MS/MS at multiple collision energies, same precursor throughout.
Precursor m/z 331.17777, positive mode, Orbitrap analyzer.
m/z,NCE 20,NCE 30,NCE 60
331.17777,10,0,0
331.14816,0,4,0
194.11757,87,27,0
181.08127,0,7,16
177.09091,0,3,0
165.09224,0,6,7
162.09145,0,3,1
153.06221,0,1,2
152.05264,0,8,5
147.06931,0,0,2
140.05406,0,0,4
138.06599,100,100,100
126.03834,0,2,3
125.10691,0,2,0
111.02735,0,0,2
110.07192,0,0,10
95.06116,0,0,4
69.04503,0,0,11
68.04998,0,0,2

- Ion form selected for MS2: [M+H]+
- What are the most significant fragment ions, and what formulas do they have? 194.11757 C11H16NO2+; 138.06599 C6H8N3O+; 69.04503 C3H5N2+
- Which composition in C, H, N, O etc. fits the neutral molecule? C17H22N4O3
- Connectivity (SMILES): Cn1nc(C)cc1NC(=O)N1CCc2cc(OC)c(OC)cc2C1
